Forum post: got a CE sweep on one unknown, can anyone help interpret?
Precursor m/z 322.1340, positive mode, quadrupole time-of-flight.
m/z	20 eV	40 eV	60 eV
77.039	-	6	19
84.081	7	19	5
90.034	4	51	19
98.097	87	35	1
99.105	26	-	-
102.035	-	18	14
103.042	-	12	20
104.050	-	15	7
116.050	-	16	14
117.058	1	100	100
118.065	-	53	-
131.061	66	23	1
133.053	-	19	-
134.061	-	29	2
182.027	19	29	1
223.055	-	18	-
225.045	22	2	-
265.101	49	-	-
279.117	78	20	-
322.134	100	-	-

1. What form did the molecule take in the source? [M+H]+
2. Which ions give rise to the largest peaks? 182.027 C8H8NO2S+; 99.105 C6H13N+; 98.097 C6H12N+; 84.081 C5H10N+; 77.039 C6H5+
3. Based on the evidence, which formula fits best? C14H19N5O2S
4. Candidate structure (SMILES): C=C(C)CN(CC)S(=O)(=O)c1cccc(-c2nnnn2C)c1
